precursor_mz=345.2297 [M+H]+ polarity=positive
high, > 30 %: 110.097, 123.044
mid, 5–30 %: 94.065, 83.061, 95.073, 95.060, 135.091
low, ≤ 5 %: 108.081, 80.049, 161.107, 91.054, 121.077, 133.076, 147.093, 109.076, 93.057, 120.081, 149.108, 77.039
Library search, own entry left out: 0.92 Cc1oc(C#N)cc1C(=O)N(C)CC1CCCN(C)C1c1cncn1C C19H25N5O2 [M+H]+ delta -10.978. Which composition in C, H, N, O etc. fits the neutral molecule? C19H28N4O2. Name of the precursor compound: N,2,4-trimethyl-N-{[(2R,3S)-1-methyl-2-(1-methyl-1H-imidazol-5-yl)piperidin-3-yl]methyl}furan-3-carboxamide. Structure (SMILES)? Cc1coc(C)c1C(=O)N(C)CC1CCCN(C)C1c1cncn1C. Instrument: Bruker timsTOF Pro 2. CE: 60 eV. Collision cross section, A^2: 266.3.
